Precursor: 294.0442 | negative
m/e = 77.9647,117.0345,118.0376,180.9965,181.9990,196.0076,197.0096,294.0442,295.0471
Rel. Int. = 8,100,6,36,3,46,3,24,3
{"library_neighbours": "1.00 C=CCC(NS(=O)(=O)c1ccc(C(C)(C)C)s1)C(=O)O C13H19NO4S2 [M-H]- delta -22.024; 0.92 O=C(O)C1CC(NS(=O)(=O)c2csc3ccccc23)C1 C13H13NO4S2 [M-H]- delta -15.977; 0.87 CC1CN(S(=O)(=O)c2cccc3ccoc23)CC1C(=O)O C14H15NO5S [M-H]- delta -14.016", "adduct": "[M-H]-", "formula": "C13H13NO5S", "fragments": "196.0076 C8H6NO3S-; 180.9965 C8H5O3S-; 117.0345 C8H5O-; 77.9647 NO2S-", "smiles": "O=C(O)C(NS(=O)(=O)c1cc2ccccc2o1)C1CC1", "instrument": "Bruker timsTOF Pro 2", "collision_energy": "stepped 20/40/60 eV", "ccs": "163.5"}
